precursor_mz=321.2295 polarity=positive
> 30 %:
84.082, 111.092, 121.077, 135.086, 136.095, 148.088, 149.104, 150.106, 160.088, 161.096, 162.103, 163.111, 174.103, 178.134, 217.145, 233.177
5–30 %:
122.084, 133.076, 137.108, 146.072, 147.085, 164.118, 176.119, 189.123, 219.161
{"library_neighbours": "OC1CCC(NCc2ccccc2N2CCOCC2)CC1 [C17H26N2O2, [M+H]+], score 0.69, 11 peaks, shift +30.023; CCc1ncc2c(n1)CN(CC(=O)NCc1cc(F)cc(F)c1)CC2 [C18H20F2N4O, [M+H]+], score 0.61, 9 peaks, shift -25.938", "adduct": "[M+H]+", "neutral_mass": "320.2212", "formula": "C17H28N4O2", "smiles": "CCOC(=O)c1nc(N2CCN(CC)CC2)cc(C(C)(C)C)n1", "name": "ethyl 4-tert-butyl-6-(4-ethylpiperazin-1-yl)pyrimidine-2-carboxylate", "instrument": "Bruker timsTOF Pro 2", "collision_energy": "60 eV", "ccs": "187.0"}
